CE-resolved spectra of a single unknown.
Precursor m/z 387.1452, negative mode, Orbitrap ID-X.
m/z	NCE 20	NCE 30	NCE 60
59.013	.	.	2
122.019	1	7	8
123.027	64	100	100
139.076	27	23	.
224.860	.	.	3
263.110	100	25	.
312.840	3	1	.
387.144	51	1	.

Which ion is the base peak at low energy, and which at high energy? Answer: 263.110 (C15H19O2S-) and 123.027 (C7H7S-), respectively.
Adduct: [M-H]-
Fragments: 263.110 C15H19O2S-, 139.076 C8H11O2-, 123.027 C7H7S-
Formula: C22H28O2S2
Class: Lipids and lipid-like molecules > Fatty Acyls > Fatty acids and conjugates
Smiles: O=C(O)CCCCC(CCSCc1ccccc1)SCc1ccccc1
